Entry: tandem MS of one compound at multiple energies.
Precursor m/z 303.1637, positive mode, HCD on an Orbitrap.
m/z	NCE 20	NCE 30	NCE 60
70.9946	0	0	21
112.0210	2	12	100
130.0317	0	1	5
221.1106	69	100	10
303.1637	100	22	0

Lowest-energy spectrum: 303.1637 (C16H23N4S+) on top. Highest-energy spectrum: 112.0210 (C5H6NS+) on top.
Which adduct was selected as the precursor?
[M+H]+
Neutral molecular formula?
C16H22N4S
Write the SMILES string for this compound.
Cc1cnn(C2CC3CCC(C2)N3Cc2csc(C)n2)c1
